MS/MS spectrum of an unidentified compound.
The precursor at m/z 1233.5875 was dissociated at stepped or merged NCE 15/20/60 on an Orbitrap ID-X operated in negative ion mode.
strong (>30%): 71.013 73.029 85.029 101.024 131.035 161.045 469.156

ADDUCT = [M+HCOO]-
FORMULA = C58H92O25
GROUPS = ester, alcohol, glycoside
SMILES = C=C1CCC2(C(=O)OC3OC(COC4OC(CO)C(OC5OC(C)C(O)C(O)C5O)C(O)C4O)C(O)C(O)C3O)CCC3(C)C(=CCC4C5(C)CCC(OC6OCC(O)C(O)C6OC6OC(C)C(O)C(O)C6O)C(C)(C)C5CCC43C)C2C1
NAME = ciwujianoside B
